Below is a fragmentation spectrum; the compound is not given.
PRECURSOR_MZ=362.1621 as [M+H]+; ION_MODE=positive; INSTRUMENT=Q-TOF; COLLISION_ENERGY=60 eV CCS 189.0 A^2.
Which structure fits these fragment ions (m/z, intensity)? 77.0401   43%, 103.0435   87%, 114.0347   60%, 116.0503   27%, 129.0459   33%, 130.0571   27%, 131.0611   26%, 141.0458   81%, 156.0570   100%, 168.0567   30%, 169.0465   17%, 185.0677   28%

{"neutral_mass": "361.1539", "precursor_ion": "C20H20N5O2+", "fragments": "77.0401 C6H5+", "diagnostic_ions": "77.0401 = phenyl", "formula": "C20H19N5O2", "rdbe": "14", "groups": "benzene ring, pyrimidine", "smiles": "C(Cn1cnc2c(nnn2-c2ccccc2)c1=O)Oc1c(C)cccc1C"}
